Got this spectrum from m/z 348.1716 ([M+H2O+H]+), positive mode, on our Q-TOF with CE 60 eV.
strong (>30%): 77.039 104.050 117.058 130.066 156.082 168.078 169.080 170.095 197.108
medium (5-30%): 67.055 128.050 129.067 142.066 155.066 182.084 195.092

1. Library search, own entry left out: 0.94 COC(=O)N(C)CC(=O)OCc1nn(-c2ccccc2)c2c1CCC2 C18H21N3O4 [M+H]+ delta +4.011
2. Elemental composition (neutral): C18H20FN3O2
3. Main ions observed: 197.108 C10H14FN2O+; 182.084 C12H10N2+; 77.039 C6H5+; 67.055 C5H7+
4. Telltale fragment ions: 77.039 = phenyl
5. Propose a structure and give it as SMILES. COc1ccccc1N1CCC(NC(C)c2cncc(F)c2)C1=O
6. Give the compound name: 3-{[1-(5-fluoropyridin-3-yl)ethyl]amino}-1-(2-methoxyphenyl)pyrrolidin-2-one
